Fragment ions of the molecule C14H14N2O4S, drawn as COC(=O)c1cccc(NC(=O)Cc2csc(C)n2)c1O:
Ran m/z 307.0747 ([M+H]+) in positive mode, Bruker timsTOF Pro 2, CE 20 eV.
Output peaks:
m/e: 112.022 136.040 140.017 142.013 168.066 257.039 275.049 289.065 307.075
Intensity: 24 24 64 4 4 13 100 25 23
ann: [C5H6NS+] [C7H6NO2+] [C6H6NOS+] - [C8H10NO3+] [C13H9N2O2S+] [C13H11N2O3S+] [C14H13N2O3S+] [C14H15N2O4S+]
CCS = 171.9
